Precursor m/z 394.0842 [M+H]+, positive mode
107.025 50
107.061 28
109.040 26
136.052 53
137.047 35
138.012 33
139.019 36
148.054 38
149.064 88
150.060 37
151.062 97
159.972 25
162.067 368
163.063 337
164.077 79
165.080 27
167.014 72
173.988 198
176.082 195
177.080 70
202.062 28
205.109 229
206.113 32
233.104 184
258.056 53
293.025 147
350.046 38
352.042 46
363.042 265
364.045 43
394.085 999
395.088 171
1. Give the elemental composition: C17H17Cl2N5O2
2. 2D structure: CCCN(CC(=O)Nc1ccc(Cl)cc1Cl)c1ncnc2onc(C)c12
3. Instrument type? Bruker timsTOF Pro 2
4. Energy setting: stepped 20/40/60 eV
5. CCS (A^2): 195.0
